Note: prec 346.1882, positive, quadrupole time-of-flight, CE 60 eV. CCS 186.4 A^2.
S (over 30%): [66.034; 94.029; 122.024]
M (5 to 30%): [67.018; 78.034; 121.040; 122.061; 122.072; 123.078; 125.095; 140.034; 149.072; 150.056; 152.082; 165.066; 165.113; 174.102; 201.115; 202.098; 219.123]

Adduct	[M+H]+
Formula	C17H23N5O3
Fragments	122.024 C6H4NO2+, 94.029 C5H4NO+, 66.034 C4H4N+
Rdbe	9
Name	4-(2-ethoxypyridine-4-carbonyl)-2-[3-(propan-2-yl)-1H-1,2,4-triazol-5-yl]morpholine
Smiles	CCOc1cc(C(=O)N2CCOC(c3nc(C(C)C)n[nH]3)C2)ccn1
